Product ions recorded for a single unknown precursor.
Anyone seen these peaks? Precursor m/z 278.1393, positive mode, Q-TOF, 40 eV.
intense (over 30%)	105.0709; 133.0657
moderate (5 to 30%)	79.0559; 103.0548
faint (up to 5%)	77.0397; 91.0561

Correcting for [M+H]+, the parent compound comes out at 278.1393 - 1.0073 = 277.1320 Da.
Only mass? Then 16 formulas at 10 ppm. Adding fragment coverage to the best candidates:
C15H19NO4 +2.2 ppm, 100%
C16H15N5 -2.6 ppm, 100%
C13H16FN5O -6.7 ppm, 100%
C15H20ClN3 -9.2 ppm, 100%
The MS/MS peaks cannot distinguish C15H19NO4 from C16H15N5. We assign C15H19NO4 (+2.2 ppm error, RDBE 7).
Interpretation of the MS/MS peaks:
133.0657 C9H9O+, loss of C6H11NO3
105.0709 C8H9+, loss of C7H11NO4
103.0548 C8H7+, loss of C7H13NO4
79.0559 C6H7+, loss of C9H13NO4
77.0397 C6H5+, loss of C9H15NO4; phenyl
Suggested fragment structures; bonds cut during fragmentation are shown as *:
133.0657 *C(=O)c1ccc(C)c(C)c1
105.0709 *c1ccc(C)c(C)c1
103.0548 *c1ccc(C)c(C)c1
The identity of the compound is Cc1ccc(C(=O)N2CCC(O)(C(=O)O)CC2)cc1C, formula C15H19NO4.
